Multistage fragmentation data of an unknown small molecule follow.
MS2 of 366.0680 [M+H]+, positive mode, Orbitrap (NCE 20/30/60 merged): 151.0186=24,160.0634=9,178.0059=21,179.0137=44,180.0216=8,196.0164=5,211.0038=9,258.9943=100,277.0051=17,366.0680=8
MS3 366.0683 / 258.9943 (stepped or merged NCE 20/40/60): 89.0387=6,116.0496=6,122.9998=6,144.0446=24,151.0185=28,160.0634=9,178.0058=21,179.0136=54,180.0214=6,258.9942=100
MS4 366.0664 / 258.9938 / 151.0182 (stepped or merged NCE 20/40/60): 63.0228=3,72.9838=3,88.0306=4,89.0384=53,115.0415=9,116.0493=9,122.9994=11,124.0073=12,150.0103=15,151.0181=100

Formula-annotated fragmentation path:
C16H17ClN3O3S+, minus C7H9N gives C9H8ClN2O3S+, minus CH2NO3S gives C8H6ClN+
formula	C16H16ClN3O3S
name	BIDD:GT0410
smiles	Cc1ccccc1N1C(=O)c2cc(S(N)(=O)=O)c(Cl)cc2NC1C
